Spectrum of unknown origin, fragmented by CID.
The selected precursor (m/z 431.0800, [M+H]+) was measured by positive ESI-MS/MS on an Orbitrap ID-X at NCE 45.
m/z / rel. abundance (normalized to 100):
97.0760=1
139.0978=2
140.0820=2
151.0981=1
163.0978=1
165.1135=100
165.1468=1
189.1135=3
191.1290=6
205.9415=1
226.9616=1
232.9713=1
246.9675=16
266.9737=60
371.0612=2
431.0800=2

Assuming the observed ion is [M+H]+, M is 431.0800 - 1.0073 = 430.0727 Da.
Elemental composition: C16H18BrF3N6, -0.3 ppm, RDBE 9.
Peak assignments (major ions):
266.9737 C8H7BrF3N2+, loss of C8H12N4
246.9675 C8H6BrF2N2+, loss of C8H13FN4
191.1290 C10H15N4+, loss of C6H4BrF3N2
165.1135 C8H13N4+, loss of C8H6BrF3N2
Substructure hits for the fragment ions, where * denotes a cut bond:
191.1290 *CCN(CC*)c1nccc(N(C)C)n1
The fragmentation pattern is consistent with CN(C)c1ccnc(N2CCN(c3ncc(Br)cc3C(F)(F)F)CC2)n1, formula C16H18BrF3N6.
